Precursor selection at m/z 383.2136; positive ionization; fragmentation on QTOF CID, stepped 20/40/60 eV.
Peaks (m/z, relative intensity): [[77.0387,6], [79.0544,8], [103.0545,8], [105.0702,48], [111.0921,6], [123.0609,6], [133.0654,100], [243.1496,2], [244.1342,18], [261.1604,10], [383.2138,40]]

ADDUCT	[M+H]+
FORMULA	C23H27FN2O2
DIAGNOSTIC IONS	77.0387 = phenyl
SMILES	C1C(C(=O)NC(C)c2cccc(F)c2)CCCN1C(=O)c1cc(C)cc(C)c1
